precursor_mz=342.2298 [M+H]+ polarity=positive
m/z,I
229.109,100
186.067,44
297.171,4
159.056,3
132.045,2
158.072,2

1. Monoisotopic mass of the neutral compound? 341.2216
2. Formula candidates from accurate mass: C16H28FN5O2 (-0.5 ppm), C17H32N3O2P (-2.0 ppm), C19H27N5O (+2.8 ppm); 17 CHNOPSFCl formulas within 10 ppm
3. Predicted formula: C19H27N5O
4. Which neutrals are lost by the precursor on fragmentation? C2H7N (dimethylamine or ethylamine) to 297.171
5. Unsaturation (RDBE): 9
6. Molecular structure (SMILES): Cc1cc(-n2cncn2)ccc1C(=O)N(CCN(C)C)C1CCCC1
7. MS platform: Bruker timsTOF Pro 2
8. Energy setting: 40 eV
9. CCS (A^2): 190.0
